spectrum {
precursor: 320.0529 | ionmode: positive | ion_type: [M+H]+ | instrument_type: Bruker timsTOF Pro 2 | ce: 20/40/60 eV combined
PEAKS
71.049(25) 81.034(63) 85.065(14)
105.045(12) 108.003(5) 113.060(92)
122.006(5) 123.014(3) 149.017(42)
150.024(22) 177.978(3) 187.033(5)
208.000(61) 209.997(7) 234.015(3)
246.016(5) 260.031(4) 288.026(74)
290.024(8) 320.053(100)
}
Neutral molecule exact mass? 319.0449
Report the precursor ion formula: C14H14N3O2S2+
Annotated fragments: 288.026 C13H10N3OS2+, 246.016 C11H8N3S2+, 208.000 C8H6N3S2+, 113.060 C6H9O2+, 108.003 C6H4S+, 85.065 C5H9O+, 81.034 C5H5O+, 71.049 C4H7O+
Peak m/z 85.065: C5H9O+
What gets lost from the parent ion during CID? CH4O (methanol) to 288.026, C3H6O2 (C3H6O2 (methyl acetate or propionic acid)) to 246.016
Best-fit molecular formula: C14H13N3O2S2
RDB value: 10
Detected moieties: ester; methoxy; thioether; benzene ring; thiazole
Identify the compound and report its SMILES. COC(=O)C1CC(Sc2nnc3sc4ccccc4n23)C1
